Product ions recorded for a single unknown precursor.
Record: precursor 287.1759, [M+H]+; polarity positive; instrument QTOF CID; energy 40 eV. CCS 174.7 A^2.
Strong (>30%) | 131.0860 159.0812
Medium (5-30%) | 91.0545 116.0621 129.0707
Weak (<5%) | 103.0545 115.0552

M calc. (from [M+H]+): 287.1759 - 1.0073 = 286.1686 Da
15 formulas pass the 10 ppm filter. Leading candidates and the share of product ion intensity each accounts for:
C8H24FN6O2P +1.3 ppm, 84%
C17H22N2O2 +1.7 ppm, 100%
C10H19FN8O +7.1 ppm, 95%
Fragment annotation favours C17H22N2O2, with a +1.7 ppm error and RDBE of 8.
Identify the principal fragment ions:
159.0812 C11H11O+, loss of C6H12N2O
131.0860 C10H11+, loss of C7H12N2O2
129.0707 C10H9+, loss of C7H14N2O2
116.0621 C9H8+, loss of C8H15N2O2
91.0545 C7H7+, loss of C10H16N2O2; benzyl/tropylium
Assign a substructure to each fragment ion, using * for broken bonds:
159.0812 *C(=O)c1cccc2c1CCCC2
131.0860 *c1cccc2c1CCCC2
129.0707 *c1cccc2c1CCCC2
The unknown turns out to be N-[(2-methyl-5-oxopyrrolidin-2-yl)methyl]-5,6,7,8-tetrahydronaphthalene-1-carboxamide; its formula is C17H22N2O2 and its SMILES is O=C1CCC(C)(CNC(=O)c2cccc3c2CCCC3)N1.
